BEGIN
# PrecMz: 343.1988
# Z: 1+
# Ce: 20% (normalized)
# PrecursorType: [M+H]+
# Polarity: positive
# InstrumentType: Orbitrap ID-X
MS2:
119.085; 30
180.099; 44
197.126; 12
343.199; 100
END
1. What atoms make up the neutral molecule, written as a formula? C18H25F3N2O
2. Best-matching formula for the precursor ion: C18H26F3N2O+
3. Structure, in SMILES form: CCC(C(=O)NCC1CCN(CC(F)(F)F)CC1)c1ccccc1
